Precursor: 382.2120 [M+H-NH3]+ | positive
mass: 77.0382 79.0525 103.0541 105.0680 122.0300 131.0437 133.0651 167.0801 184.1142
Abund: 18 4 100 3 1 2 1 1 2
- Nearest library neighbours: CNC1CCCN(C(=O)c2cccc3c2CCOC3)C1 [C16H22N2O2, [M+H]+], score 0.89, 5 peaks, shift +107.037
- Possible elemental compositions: C22H30N4O3 (-1.3 ppm), C12H28F6N8 (-7.1 ppm), C17H30N6O5 (+8.8 ppm); 60 CHNOPSFCl formulas within 10 ppm
- Which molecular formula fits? C22H30N4O3
- Which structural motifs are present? amide, primary amine, benzene ring, piperidine
- Give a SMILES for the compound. CC(N)(C(=O)N1CCC(Cc2nc(C3CCOCC3)no2)CC1)c1ccccc1
- MS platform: Bruker timsTOF Pro 2
- Collision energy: 60 eV
- Collision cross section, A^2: 187.7
